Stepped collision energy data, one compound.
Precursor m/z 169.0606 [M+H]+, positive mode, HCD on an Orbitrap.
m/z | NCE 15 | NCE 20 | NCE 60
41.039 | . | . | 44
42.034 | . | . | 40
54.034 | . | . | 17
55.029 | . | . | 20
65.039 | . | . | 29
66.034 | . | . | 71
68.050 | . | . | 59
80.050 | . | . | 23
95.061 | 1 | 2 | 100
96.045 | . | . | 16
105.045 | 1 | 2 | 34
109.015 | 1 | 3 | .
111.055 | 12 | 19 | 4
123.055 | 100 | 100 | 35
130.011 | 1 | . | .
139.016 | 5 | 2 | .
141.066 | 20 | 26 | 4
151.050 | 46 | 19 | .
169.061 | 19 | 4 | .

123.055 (C6H7N2O+) is most intense at low collision energy but is overtaken by 95.061 (C5H7N2+) at high collision energy.
{"formula": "C7H8N2O3", "smiles": "Cc1ccc(=O)n(CC(=O)O)n1"}
